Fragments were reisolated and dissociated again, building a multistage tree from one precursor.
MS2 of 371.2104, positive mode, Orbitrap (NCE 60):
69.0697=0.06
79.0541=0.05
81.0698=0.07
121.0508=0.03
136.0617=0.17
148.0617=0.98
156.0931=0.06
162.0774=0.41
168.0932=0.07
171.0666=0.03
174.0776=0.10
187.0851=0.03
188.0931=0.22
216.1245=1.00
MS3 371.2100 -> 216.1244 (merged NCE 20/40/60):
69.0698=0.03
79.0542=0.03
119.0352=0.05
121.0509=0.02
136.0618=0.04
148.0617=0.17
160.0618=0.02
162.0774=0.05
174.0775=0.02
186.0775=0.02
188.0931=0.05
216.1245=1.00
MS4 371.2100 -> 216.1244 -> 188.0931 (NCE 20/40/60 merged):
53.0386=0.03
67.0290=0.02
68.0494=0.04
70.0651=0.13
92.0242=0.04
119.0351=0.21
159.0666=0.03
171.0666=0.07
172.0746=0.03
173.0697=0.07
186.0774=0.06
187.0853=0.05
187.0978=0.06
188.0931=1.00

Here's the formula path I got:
C18H24FN8+ -(C7H10FN3)-> C11H14N5+ -(C2H4)-> C9H10N5+
Q: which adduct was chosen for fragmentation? [M+H]+
From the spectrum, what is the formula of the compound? C18H23FN8
Can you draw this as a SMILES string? CCc1ncnc(N(C)CC2CCN(c3ncnc4nc[nH]c34)CC2)c1F
What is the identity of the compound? 6-ethyl-5-fluoro-N-methyl-N-{[1-(9H-purin-6-yl)piperidin-4-yl]methyl}pyrimidin-4-amine
